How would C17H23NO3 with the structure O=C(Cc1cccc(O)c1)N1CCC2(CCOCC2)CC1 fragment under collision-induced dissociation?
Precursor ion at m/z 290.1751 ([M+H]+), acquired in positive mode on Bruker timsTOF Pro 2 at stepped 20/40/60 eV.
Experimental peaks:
LARGE (>30%): 290.1761 [C17H24NO3+] / 156.1388 [C9H18NO+] / 107.0497 [C7H7O+]. MEDIUM (5-30%): 77.0394 [C6H5+]. SMALL (<5%): 93.0702 [C7H9+] / 81.0709 [C6H9+] / 79.0551 [C6H7+].
